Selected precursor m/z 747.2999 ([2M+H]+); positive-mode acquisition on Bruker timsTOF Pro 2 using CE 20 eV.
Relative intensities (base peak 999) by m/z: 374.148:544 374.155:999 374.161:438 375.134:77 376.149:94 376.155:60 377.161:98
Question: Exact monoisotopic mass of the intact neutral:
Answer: 373.1460
Question: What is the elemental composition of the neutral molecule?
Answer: C19H23N3O3S
